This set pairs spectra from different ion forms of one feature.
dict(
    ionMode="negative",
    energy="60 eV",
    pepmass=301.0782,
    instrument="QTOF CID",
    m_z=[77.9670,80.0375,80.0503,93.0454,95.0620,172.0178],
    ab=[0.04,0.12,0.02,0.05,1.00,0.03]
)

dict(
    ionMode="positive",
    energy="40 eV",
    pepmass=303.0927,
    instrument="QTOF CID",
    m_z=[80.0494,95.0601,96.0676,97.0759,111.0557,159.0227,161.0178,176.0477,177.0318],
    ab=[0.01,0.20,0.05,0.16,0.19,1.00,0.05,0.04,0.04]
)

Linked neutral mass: 302.0855 from 301.0782 as [M-H]-; 302.0854 from 303.0927 as [M+H]+
Which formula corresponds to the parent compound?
C11H15FN4O3S
Which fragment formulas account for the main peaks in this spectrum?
from the [M+H]+ precursor, 161.0178 C5H6FN2OS+, 159.0227 C5H7N2O2S+, 111.0557 C5H7N2O+, 97.0759 C5H9N2+, 95.0601 C5H7N2+
SMILES:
O=S(=O)(Nc1cc(C(C)(C)F)on1)c1cnn(C)c1C
